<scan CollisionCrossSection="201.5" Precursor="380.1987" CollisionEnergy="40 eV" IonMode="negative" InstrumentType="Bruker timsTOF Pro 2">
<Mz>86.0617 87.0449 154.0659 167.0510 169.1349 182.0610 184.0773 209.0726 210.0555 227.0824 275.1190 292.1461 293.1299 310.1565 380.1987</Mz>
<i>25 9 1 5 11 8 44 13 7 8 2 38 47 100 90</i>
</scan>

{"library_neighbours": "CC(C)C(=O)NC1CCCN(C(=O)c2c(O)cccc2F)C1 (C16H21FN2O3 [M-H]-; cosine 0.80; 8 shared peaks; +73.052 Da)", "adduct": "[M-H]-", "candidate_formulas": "C22H27N3O3 (+1.9 ppm), C10H24F5N9O (+9.4 ppm), C19H37Cl2NS (+9.4 ppm); 51 CHNOPSFCl formulas within 10 ppm", "formula": "C22H27N3O3", "fragments": "310.1565 C18H20N3O2-, 293.1299 C18H17N2O2-, 292.1461 C18H18N3O-, 209.0726 C13H9N2O-, 184.0773 C12H10NO-, 182.0610 C12H8NO-, 169.1349 C9H17N2O-, 86.0617 C4H8NO-", "smiles": "CCCC(=O)NC1CCCN(C(=O)c2cc(-c3ccccc3)c(C)[nH]c2=O)C1"}
